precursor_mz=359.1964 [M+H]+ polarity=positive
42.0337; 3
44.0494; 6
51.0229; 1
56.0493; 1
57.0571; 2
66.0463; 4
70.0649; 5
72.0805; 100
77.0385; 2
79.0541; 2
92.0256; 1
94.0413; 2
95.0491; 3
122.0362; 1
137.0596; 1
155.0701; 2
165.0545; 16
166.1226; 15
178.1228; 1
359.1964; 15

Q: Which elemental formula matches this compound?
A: C20H26N2O4
Q: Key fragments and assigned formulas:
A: 166.1226 C10H16NO+, 165.0545 C9H9O3+, 72.0805 C4H10N+, 70.0649 C4H8N+, 44.0494 C2H6N+
Q: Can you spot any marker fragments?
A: 77.0385 = phenyl
Q: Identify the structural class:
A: Benzenoids > Benzene and substituted derivatives > Benzoic acids and derivatives
Q: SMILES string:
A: COc1ccc(C(=O)NCc2ccc(OCCN(C)C)cc2)cc1OC
Q: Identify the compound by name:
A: Itopride
Q: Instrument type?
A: Orbitrap ID-X, MSn scans merged into one pseudo-MS2
Q: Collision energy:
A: NCE 20/30/40/60 merged
